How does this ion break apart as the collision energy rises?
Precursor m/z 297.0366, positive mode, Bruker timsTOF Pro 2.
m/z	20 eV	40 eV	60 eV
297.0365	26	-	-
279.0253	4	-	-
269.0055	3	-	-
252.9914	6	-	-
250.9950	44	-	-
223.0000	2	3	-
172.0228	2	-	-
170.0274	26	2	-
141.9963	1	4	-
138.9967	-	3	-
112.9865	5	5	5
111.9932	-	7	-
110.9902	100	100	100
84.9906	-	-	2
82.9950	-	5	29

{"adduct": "[M+H]+", "fragments": "250.9950 C10H7N2O2S2+; 170.0274 C7H8NO2S+; 110.9902 C5H3OS+; 82.9950 C4H3S+", "formula": "C12H12N2O3S2", "smiles": "CCOC(=O)c1csc(CNC(=O)c2ccsc2)n1", "name": "ethyl 2-{[(thiophen-3-yl)formamido]methyl}-1,3-thiazole-4-carboxylate"}
